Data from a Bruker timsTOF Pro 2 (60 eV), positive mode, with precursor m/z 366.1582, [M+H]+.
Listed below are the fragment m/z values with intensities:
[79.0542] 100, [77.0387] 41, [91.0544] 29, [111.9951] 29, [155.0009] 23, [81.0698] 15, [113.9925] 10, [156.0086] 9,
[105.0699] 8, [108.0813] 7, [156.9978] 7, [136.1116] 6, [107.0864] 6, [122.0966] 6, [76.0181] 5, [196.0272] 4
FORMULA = C18H24ClN3O3
SMILES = n1cc(C(N)=O)cc(Cl)c1C(=O)N(C)C1CC(OCC)C12CCCC2
